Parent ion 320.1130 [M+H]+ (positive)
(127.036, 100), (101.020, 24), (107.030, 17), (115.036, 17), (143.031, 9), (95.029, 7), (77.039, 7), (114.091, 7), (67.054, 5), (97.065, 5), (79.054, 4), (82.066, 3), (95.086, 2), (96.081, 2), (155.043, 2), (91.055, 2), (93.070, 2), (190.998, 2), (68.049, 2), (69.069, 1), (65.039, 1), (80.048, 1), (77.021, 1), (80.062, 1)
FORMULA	C14H19F2NO3S
FRAGMENTS	127.036 C7H5F2+; 115.036 C6H5F2+; 107.030 C7H4F+; 95.029 C6H4F+; 77.039 C6H5+
SMILES	Fc1cc(C)c(F)cc1S(=O)(=O)NC(C)CC1CCOC1
INSTRUMENT	Bruker timsTOF Pro 2
COLLISION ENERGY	60 eV
CCS	163.7
